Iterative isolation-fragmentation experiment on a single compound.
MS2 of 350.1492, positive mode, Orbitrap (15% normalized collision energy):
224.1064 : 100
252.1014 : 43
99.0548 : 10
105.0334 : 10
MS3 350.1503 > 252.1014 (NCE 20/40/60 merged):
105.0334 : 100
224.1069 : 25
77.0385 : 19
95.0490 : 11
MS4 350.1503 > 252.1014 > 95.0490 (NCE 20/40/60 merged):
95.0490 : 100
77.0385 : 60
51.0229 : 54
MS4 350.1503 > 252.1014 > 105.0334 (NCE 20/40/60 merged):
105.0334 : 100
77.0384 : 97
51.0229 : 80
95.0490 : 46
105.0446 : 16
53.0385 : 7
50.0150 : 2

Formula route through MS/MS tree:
C20H20N3O3+ -(C4H6N2O)-> C16H14NO2+ -(C9H9NO)-> C7H5O+
Question: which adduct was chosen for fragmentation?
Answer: [M+H]+
Question: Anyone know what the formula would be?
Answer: C20H19N3O3
Question: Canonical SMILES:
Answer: Cc1cc(NC(=O)C(Cc2ccccc2)NC(=O)c2ccccc2)no1
